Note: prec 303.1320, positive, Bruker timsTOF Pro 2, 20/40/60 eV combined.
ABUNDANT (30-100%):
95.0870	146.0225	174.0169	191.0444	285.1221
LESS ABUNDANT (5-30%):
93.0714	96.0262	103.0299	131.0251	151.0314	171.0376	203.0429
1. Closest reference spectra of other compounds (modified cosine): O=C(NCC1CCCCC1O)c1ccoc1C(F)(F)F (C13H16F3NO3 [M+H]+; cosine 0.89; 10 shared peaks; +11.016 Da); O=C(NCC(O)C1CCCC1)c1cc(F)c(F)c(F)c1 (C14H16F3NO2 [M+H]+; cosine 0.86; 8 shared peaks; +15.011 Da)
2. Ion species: [M+H]+
3. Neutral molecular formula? C14H17F3N2O2
4. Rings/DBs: 6
5. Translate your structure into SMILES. O=C(NCC(O)C1CCCC1)c1cccnc1C(F)(F)F
